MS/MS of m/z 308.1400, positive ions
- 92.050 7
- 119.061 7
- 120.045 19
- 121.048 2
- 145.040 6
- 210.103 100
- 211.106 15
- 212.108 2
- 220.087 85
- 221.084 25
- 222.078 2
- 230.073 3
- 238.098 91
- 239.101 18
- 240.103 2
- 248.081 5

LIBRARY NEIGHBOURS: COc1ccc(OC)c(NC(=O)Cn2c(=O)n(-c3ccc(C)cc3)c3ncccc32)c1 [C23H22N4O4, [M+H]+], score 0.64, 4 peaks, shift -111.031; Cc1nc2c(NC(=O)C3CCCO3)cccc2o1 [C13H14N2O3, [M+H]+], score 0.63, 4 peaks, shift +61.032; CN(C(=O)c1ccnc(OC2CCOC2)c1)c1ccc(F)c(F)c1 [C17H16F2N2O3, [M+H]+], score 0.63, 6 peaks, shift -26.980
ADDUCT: [M+H]+
CANDIDATE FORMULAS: C9H19FN7O2P (+1.7 ppm), C18H17N3O2 (+2.1 ppm), C13H17F4N3O (+6.3 ppm), C11H14FN9O (+7.1 ppm), C9H20F3N3O5 (-9.1 ppm); 31 CHNOPSFCl formulas within 10 ppm
FORMULA: C18H17N3O2
FRAGMENTS: 238.098 C14H12N3O+; 220.087 C14H10N3+; 210.103 C13H12N3+; 120.045 C7H6NO+; 119.061 C7H7N2+
SMILES: CC(C)C(=O)Nc1ccccc1-c1nc2ccccc2[nH]c1=O
INSTRUMENT: Bruker timsTOF Pro 2
COLLISION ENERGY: 40 eV
CCS: 169.1
